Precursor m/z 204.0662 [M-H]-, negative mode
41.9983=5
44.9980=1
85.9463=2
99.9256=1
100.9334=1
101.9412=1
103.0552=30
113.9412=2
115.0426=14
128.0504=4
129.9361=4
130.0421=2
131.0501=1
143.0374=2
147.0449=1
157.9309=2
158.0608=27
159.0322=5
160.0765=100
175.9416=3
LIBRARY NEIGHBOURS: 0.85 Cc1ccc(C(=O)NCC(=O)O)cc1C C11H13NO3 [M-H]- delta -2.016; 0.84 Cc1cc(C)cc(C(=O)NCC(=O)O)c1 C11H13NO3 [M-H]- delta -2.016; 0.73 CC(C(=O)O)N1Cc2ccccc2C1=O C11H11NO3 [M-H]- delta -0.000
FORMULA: C11H11NO3
FRAGMENTS: 160.0765 C10H10NO-, 159.0322 C9H5NO2-, 158.0608 C10H8NO-, 115.0426 C8H5N-, 103.0552 C8H7-
NEUTRAL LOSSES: CO2 (carbon dioxide) to 160.0765; CH2O2 (formic acid (or H2O + CO)) to 158.0608
SMILES: CN1CC(C(=O)O)c2ccccc2C1=O
INSTRUMENT: Orbitrap ID-X, MSn scans merged into one pseudo-MS2
COLLISION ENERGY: NCE 15/20/40/60 merged
